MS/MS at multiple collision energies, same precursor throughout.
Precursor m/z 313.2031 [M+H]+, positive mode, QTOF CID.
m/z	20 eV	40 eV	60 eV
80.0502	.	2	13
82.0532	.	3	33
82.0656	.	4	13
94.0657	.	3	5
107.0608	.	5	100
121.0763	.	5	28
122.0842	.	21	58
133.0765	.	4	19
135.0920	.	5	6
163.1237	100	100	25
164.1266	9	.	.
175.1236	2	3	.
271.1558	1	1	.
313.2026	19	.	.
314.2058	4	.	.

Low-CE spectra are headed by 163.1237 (C10H15N2+); high-CE spectra are headed by 107.0608 (C6H7N2+).
{"fragments": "163.1237 C10H15N2+; 133.0765 C8H9N2+; 122.0842 C7H10N2+; 121.0763 C7H9N2+; 107.0608 C6H7N2+; 82.0656 C5H8N+; 82.0532 C4H6N2+; 80.0502 C5H6N+", "formula": "C18H24N4O", "smiles": "CC1CC(C#N)(C(=O)N2CC(C)(C)C2c2nccn2C2CC2)C1"}
